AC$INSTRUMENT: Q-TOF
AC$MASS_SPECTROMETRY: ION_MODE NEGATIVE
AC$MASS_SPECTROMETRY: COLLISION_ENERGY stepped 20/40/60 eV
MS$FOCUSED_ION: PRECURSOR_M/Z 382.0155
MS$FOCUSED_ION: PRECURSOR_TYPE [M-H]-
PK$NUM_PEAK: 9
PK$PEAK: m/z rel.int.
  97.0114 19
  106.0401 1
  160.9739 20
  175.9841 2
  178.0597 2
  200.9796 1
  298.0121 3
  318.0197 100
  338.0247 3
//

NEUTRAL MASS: 383.0221
FORMULA: C12H12F3N3O4S2
FRAGMENTS: 338.0247 C11H11F3N3O2S2-, 160.9739 C5H5O2S2-, 97.0114 C5H5S-
RDBE: 7
SMILES: Cc1cc(S(=O)(=O)Nc2cc(C)n(CC(F)(F)F)n2)sc1C(=O)O
